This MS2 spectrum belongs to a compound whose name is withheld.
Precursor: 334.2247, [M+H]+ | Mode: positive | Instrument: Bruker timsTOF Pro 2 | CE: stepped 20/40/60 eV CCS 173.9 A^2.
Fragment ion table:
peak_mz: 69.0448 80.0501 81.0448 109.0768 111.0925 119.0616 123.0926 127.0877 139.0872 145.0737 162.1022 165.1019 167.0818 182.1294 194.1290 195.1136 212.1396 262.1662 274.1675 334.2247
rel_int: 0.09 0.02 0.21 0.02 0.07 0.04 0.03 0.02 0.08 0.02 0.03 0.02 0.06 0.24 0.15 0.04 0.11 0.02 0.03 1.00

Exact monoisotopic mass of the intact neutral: 333.2165. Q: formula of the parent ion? C17H28N5O2+. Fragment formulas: 194.1290 C10H16N3O+; 182.1294 C9H16N3O+; 81.0448 C4H5N2+. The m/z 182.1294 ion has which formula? C9H16N3O+. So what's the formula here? C17H27N5O2. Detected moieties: methoxy, secondary amine, imidazole, pyrazole. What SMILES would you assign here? C(NC1CCOC1c1cnn(CCOC)c1)c1cncn1C(C)C.
